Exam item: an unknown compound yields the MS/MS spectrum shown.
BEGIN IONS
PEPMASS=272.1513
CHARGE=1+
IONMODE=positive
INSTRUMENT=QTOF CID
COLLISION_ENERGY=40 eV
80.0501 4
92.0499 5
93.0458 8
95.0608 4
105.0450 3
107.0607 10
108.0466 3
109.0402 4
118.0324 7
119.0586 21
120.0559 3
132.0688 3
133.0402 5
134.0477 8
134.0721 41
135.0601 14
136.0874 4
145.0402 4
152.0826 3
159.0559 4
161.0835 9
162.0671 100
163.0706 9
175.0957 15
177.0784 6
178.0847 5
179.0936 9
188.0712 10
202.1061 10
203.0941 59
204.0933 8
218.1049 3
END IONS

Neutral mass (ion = [M+H]+): 272.1513 - 1.0073 = 271.1440 Da.
Formula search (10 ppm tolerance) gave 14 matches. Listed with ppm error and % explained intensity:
C6H19ClFN9 +1.6 ppm, 62%
C14H17N5O +2.6 ppm, 79%
C12H22N3O2P -3.5 ppm, 47%
C13H22ClN3O -4.1 ppm, 35%
C9H17F4N5 +7.4 ppm, 48%
Best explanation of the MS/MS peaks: C14H17N5O (+2.6 ppm, RDBE 9).
Fragment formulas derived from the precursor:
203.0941 C10H11N4O+, loss of C4H7N
188.0712 C9H8N4O+, loss of C5H10N
161.0835 C8H9N4+, loss of C6H9NO
159.0559 C9H7N2O+, loss of C5H11N3
134.0721 C7H8N3+, loss of C7H10N2O
133.0402 C7H5N2O+, loss of C7H13N3
107.0607 C6H7N2+, loss of C8H11N3O
95.0608 C5H7N2+, loss of C9H11N3O
93.0458 C5H5N2+, loss of C9H13N3O
We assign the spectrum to N-(but-2-yn-1-yl)-1,3-dimethyl-5-(2-methyl-1H-imidazol-1-yl)-1H-pyrazole-4-carboxamide, formula C14H17N5O, SMILES c1cnc(C)n1-c1c(C(=O)NCC#CC)c(C)nn1C.
